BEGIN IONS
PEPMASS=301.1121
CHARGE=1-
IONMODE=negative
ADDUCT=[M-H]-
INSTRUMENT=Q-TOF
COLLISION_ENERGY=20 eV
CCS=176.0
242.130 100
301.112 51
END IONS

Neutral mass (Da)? 302.1201
Precursor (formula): C15H17N4OS-
From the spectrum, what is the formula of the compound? C15H18N4OS
Degree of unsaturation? 9
Proposed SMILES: Cc1cccc(CN(CC(=O)Nc2nncs2)C2CC2)c1
